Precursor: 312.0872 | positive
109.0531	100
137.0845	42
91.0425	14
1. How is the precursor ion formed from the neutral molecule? [M+H]+
2. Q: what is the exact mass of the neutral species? 311.0792
3. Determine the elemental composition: C15H15F2NO2S
4. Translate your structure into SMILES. CCOc1cccc(CS(=O)Cc2c(F)cccc2F)n1
5. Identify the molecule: 2-{[(2,6-difluorophenyl)methanesulfinyl]methyl}-6-ethoxypyridine
6. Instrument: Bruker timsTOF Pro 2
7. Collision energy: 40 eV
8. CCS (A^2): 162.3
